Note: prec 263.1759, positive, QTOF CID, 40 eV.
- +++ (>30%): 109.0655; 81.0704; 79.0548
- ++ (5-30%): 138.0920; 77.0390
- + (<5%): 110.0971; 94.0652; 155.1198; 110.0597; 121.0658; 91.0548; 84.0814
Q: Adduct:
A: [M+H]+
Q: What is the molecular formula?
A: C15H22N2O2
Q: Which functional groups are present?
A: amide; lactam
Q: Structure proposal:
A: C1CC(=O)NC2(CCC2)C1NC(=O)C1C2CCCC21
